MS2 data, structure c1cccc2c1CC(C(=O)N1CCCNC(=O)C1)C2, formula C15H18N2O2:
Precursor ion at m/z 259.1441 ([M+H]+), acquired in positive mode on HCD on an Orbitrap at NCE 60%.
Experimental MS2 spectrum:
Product m/z | 44.0493 | 91.0539 | 115.0539 | 117.0695
RA | 0.22 | 0.07 | 0.23 | 1.00
label | C2H6N+ | C7H7+ | C9H7+ | C9H9+
